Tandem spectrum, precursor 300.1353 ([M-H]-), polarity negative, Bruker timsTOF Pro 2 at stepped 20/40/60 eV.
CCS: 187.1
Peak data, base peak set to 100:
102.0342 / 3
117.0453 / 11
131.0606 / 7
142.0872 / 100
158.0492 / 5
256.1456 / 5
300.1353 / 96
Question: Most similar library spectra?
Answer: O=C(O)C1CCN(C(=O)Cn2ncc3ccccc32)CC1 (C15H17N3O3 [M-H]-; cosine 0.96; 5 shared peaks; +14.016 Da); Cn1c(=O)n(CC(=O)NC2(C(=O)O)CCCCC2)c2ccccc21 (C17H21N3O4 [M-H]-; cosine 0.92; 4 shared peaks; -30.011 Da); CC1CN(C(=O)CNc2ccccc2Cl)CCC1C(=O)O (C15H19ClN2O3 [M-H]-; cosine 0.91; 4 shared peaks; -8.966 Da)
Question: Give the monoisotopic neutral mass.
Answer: 301.1426
Question: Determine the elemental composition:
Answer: C16H19N3O3
Question: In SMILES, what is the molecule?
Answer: c12ccccc1cnn2CC(=O)N1CCC(C(=O)O)C(C)C1
